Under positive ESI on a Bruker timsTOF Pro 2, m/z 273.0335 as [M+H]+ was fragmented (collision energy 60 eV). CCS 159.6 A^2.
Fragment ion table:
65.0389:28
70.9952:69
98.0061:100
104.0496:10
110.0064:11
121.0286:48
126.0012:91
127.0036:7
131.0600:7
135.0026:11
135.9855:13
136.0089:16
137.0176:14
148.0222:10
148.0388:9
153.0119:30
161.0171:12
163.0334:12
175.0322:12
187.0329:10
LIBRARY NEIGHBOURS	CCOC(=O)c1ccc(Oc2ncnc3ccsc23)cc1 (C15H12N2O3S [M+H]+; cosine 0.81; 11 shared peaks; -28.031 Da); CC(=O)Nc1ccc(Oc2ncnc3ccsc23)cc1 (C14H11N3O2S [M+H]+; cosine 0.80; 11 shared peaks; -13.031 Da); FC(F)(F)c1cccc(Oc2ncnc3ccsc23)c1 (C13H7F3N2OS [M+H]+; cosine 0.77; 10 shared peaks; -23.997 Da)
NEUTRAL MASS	272.0256
CANDIDATE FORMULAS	C13H8N2O3S (+2.4 ppm), C9H7F2N4O2P (-4.6 ppm), C12H11Cl2FN2 (-7.8 ppm), C15H6F2O3 (-8.4 ppm); 46 CHNOPSFCl formulas within 10 ppm
FORMULA	C13H8N2O3S
FRAGMENTS	153.0119 C6H5N2OS+, 137.0176 C6H5N2S+, 136.0089 C6H4N2S+, 135.9855 C6H2NOS+, 135.0026 C6H3N2S+, 121.0286 C7H5O2+, 65.0389 C5H5+
SMILES	c12ccc(Oc3ncnc4ccsc34)cc1OCO2
